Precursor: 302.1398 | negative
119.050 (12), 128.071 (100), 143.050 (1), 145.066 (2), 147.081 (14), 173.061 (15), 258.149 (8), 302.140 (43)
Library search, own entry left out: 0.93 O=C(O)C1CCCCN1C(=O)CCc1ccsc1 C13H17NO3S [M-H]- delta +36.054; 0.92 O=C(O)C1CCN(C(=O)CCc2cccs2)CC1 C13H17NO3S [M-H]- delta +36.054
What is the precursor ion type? [M-H]-
Composition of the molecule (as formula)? C17H21NO4
Which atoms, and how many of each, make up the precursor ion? C17H20NO4-
Precursor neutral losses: CO2 (carbon dioxide) to 258.149
Please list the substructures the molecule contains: carboxylic acid, amide, phenol, benzene ring, piperidine
Inferred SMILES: O=C(O)C1CCCN(C(=O)C2CCCc3c(O)cccc32)C1
MS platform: Orbitrap ID-X
Energy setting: merged NCE 20/30/60
